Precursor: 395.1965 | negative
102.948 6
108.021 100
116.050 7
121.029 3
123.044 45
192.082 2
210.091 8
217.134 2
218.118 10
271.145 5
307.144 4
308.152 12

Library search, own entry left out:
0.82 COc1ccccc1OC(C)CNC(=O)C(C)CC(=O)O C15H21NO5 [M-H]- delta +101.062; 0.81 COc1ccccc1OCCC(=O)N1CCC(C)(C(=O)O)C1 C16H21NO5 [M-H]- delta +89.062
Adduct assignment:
[M-H]-
What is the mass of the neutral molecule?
396.2049
Possible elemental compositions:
C19H32F3O3P (-0.9 ppm), C23H28N2O4 (-2.9 ppm), C11H25F5N8O2 (+4.3 ppm); 39 CHNOPSFCl formulas within 5 ppm
Proposed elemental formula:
C23H28N2O4
Assign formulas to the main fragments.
308.152 C19H20N2O2-; 210.091 C14H12NO-; 123.044 C7H7O2-; 116.050 C8H6N-; 108.021 C6H4O2-
Annotated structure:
O(c1ccccc1OC)C(C)C(=O)Nc1cccc(C(=O)N2CCC(C)CC2)c1
Instrument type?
Orbitrap ID-X
Which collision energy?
NCE 60%
